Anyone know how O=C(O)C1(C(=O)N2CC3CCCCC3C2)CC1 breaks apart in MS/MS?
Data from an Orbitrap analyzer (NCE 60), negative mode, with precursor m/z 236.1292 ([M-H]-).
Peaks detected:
**big peaks (30-100%)** 41.9982 [CNO-], 44.9978 [CHO2-], 52.0189 [C3H2N-], 61.9879
**mid-size peaks (5-30%)** 108.0453 [C6H6NO-]
